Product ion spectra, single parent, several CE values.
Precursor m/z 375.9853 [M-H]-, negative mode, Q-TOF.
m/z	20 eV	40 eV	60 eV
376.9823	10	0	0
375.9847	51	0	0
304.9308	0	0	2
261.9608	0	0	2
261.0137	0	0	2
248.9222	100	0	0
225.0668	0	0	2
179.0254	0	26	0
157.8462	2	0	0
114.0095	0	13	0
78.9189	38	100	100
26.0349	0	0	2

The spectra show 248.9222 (C7H6BrO3S-) as the strongest signal at low energy, with 78.9189 (Br-) taking its place at high energy.
{"formula": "C13H16BrNO5S", "smiles": "COc1ccc(S(=O)(=O)N2CCCCC2C(=O)O)c(Br)c1"}
